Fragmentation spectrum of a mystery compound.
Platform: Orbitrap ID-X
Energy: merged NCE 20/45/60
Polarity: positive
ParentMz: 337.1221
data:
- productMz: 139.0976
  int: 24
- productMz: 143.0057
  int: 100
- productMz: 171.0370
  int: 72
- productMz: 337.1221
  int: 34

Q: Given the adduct [M+H]+, what is the neutral mass? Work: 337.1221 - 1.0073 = 336.1148 Da.
Of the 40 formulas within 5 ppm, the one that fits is C16H18ClFN4O (-1.5 ppm, RDBE 9).
Here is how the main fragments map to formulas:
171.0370 C9H9ClF+, loss of C7H10N4O
139.0976 C6H11N4+, loss of C10H8ClFO
Each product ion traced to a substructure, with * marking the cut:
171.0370 *C(C)(C)c1ccc(Cl)cc1F
139.0976 *Nc1nnc(C)n1C1CC1
Match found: C16H18ClFN4O / Cc1nnc(NC(=O)C(C)(C)c2ccc(Cl)cc2F)n1C1CC1
